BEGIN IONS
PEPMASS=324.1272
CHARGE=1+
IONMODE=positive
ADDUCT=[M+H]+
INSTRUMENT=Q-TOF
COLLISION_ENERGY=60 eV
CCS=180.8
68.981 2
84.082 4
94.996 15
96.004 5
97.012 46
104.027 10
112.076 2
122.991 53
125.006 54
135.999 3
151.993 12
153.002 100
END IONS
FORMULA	C16H21NO4S
SMILES	CC(C)S(=O)c1ccc(C(=O)N2CCC(C)(C(=O)O)C2)cc1
